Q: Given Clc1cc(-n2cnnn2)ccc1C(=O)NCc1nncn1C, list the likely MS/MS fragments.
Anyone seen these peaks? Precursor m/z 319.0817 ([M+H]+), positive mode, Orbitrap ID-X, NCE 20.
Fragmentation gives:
291.0762	2
180.9845	5
179.0009	44
113.0822	100
96.0556	5
84.0556	13
